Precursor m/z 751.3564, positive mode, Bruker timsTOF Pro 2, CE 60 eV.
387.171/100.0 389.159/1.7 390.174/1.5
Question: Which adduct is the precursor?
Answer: [2M+Na]+
Question: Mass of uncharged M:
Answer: 364.1821
Question: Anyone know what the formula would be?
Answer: C19H28N2O3S
Question: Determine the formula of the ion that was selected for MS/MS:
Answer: C38H56N4NaO6S2+
Question: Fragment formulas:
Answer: 387.171 C19H28N2NaO3S+
Question: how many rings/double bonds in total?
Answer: 7
